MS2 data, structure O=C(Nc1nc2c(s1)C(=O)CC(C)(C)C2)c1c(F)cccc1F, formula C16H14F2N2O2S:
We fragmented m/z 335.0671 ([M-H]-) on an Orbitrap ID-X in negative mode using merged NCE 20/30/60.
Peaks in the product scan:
57.9751/8
93.0140/47 "C6H2F-"
113.0203/78 "C6H3F2-"
191.0080/5 "C9H4FN2S-"
233.0183/3
273.0497/11 "C14H10FN2OS-"
299.0294/15 "C15H8FN2O2S-"
315.0604/100 "C16H12FN2O2S-"
335.0668/72 "C16H13F2N2O2S-"
